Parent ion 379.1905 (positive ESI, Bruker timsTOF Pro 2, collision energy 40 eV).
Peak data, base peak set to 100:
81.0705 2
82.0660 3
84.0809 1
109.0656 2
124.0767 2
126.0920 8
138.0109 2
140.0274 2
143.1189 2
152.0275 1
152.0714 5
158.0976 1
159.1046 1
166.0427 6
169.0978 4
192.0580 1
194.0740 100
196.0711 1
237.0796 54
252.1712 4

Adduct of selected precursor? [M+H]+
Which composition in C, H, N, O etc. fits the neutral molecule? C19H27ClN4O2
Which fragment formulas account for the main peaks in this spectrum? 252.1712 C13H22N3O2+, 237.0796 C12H14ClN2O+, 194.0740 C11H13ClN+, 169.0978 C8H13N2O2+, 166.0427 C9H9ClN+, 152.0714 C8H10NO2+, 126.0920 C7H12NO+, 82.0660 C5H8N+
Candidate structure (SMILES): NC(=O)CC1CCN(C(=O)NC2CCCN(c3ccccc3Cl)C2)CC1
